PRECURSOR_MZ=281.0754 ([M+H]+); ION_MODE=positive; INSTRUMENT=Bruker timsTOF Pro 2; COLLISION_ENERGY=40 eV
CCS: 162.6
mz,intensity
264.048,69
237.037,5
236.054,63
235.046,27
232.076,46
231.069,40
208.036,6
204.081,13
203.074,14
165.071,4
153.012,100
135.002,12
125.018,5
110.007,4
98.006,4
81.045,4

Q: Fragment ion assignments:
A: 264.048 C16H10NOS+, 236.054 C15H10NS+, 153.012 C6H5N2OS+
Q: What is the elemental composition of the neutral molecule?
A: C16H12N2OS
Q: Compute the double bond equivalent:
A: 12
Q: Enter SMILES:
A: c1cccc2cc(Sc3ncccc3C(N)=O)ccc12
